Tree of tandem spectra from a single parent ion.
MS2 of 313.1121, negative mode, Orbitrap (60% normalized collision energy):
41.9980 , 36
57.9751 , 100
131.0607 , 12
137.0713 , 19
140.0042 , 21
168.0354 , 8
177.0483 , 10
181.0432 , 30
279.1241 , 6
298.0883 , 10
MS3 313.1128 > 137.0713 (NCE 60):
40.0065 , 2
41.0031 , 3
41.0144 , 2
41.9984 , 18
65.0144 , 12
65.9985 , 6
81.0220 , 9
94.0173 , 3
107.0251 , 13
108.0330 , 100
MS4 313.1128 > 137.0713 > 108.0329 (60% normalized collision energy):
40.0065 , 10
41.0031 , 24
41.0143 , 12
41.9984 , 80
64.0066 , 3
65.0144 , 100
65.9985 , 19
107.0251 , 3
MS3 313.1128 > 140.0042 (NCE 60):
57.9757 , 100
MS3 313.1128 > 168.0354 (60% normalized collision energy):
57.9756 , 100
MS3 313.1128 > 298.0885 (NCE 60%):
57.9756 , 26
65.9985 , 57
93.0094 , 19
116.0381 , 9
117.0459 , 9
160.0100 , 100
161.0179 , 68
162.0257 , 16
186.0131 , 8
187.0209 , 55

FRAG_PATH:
C16H17N4OS- -(C9H8N2S)-> C7H9N2O- -(C2H5)-> C5H4N2O-
C16H17N4OS- -(C11H13N2)-> C5H4N2OS-
C16H17N4OS- -(C9H9N2)-> C7H8N2OS-
C16H17N4OS- -(CH3)-> C15H14N4OS-
Which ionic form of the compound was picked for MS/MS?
[M-H]-
From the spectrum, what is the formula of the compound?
C16H18N4OS
Top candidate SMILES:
CCCc1cc(=O)nc(SCc2nc3ccccc3n2C)[nH]1
